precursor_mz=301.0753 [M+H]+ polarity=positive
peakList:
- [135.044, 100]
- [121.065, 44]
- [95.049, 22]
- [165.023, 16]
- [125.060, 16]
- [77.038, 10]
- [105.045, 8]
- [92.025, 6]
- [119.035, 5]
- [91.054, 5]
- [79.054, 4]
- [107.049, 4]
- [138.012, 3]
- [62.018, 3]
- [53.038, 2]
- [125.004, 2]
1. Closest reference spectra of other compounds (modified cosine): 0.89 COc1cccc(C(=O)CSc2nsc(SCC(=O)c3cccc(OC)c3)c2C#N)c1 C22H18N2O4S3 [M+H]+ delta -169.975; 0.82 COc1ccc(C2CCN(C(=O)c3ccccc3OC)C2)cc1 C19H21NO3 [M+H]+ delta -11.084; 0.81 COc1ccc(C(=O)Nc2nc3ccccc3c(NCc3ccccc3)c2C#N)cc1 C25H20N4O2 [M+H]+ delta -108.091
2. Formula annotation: C14H12N4O2S
3. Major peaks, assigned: 165.023 C6H5N4S+, 135.044 C8H7O2+, 121.065 C8H9O+, 119.035 C5H3N4+, 95.049 C6H7O+, 91.054 C7H7+, 79.054 C6H7+, 77.038 C6H5+
4. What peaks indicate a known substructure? 135.044 = methylenedioxybenzyl or methoxybenzoyl; 77.038 = phenyl
5. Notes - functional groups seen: ketone, methoxy, thioether, benzene ring, imidazole, pyrimidine
6. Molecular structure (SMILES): COc1ccc(C(=O)CSc2ncnc3nc[nH]c23)cc1
7. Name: 1-(4-methoxyphenyl)-2-(7H-purin-6-ylsulfanyl)ethanone
8. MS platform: Orbitrap ID-X
9. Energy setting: NCE 60%
